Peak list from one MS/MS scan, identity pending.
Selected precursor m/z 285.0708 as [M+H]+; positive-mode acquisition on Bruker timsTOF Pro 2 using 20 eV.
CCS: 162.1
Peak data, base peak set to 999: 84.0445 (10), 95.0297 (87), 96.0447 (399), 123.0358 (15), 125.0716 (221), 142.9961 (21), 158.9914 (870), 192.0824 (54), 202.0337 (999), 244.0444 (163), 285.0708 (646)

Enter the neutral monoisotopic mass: 284.0631. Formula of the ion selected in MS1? C12H14FN2O3S+. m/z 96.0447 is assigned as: C5H6NO+. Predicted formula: C12H13FN2O3S. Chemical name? 4-fluoro-N-methyl-N-[(3-methyl-1,2-oxazol-5-yl)methyl]benzene-1-sulfonamide. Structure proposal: Cc1cc(CN(C)S(=O)(=O)c2ccc(F)cc2)on1.
